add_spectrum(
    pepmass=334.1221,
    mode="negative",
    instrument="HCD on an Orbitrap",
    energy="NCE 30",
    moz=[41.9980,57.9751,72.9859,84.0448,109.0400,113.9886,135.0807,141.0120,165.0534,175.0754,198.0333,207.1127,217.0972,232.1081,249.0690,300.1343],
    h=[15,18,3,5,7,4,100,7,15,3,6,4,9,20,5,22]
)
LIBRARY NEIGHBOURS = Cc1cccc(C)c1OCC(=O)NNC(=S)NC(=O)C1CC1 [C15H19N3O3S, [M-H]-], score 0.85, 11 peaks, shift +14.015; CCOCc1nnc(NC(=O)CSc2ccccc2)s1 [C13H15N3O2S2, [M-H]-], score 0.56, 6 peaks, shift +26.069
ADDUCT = [M-H]-
CANDIDATE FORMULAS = C17H14FN7 (-0.3 ppm), C14H23FNO5P (-1.2 ppm), C14H23F2N3S2 (-2.3 ppm), C16H21N3O3S (-2.9 ppm), C14H15F2N7O (-3.7 ppm); 31 CHNOPSFCl formulas within 5 ppm
FORMULA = C16H21N3O3S
FRAGMENTS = 249.0690 C12H13N2O2S-; 207.1127 C11H15N2O2-; 198.0333 C7H8N3O2S-; 141.0120 C5H5N2OS-; 135.0807 C9H11O-; 84.0448 C4H6NO-; 57.9751 CNS-; 41.9980 CNO-
DIAGNOSTIC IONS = 41.9980 = cyanate
GROUPS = amide; benzene ring
SMILES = CC(C)c1ccc(OCC(=O)NNC(=S)NC(=O)C2CC2)cc1
